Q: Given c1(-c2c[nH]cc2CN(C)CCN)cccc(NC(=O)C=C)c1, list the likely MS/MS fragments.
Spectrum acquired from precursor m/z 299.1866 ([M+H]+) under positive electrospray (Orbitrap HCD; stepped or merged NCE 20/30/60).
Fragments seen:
75.0914:100 225.1027:87 58.0650:55 171.0920:17 183.0920:11 207.0921:8 55.0178:6 192.0686:6 182.0842:6 154.0654:6 144.0809:5 180.0812:5 172.0760:5 197.1076:4 44.0494:4 299.1874:3
